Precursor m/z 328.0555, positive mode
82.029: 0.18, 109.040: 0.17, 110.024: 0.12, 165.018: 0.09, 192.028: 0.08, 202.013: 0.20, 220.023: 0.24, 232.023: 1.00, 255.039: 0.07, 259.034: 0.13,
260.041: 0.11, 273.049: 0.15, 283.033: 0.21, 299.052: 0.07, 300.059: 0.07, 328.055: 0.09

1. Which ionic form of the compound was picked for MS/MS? [M+H]+
2. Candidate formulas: C16H10FN3O2S (+1.4 ppm), C15H9N3O6 (-2.8 ppm), C9H10F4N5O2P (-8.0 ppm), C10H9N5O8 (+9.5 ppm); 88 CHNOPSFCl formulas within 10 ppm
3. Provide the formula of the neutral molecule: C16H10FN3O2S
4. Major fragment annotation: 260.041 C13H9FN2OS+, 259.034 C13H8FN2OS+, 82.029 C4H4NO+
5. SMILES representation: O=c1[nH]c(Cc2ccon2)nc2scc(-c3ccc(F)cc3)c12
6. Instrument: Bruker timsTOF Pro 2
7. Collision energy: 40 eV
8. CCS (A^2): 169.4
